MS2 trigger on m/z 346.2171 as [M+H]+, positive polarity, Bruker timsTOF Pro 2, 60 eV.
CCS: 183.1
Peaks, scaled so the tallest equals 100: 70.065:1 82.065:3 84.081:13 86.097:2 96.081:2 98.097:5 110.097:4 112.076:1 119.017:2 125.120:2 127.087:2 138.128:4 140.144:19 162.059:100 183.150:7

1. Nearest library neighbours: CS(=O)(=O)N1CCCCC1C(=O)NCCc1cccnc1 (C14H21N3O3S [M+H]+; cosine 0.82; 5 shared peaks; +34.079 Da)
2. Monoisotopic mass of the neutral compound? 345.2086
3. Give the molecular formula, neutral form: C16H31N3O3S
4. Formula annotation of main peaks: 162.059 C6H12NO2S+; 140.144 C9H18N+; 84.081 C5H10N+
5. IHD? 3
6. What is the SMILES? CC(C)CN1CCC(NC(=O)CN(C)C2CCS(=O)(=O)C2)CC1
